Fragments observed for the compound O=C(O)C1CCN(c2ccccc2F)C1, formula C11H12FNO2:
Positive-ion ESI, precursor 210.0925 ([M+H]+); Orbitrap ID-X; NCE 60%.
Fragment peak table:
#1 41.0384 <12>
#2 45.0333 <6>
#3 69.0332 <29>
#4 95.0489 <5>
#5 109.0447 <5>
#6 113.0395 <9>
#7 115.0541 <4>
#8 122.0399 <100>
#9 124.0556 <18>
#10 130.0399 <6>
#11 136.0556 <4>
#12 148.0557 <5>
#13 149.0636 <3>
#14 162.0715 <10>
#15 164.0871 <22>
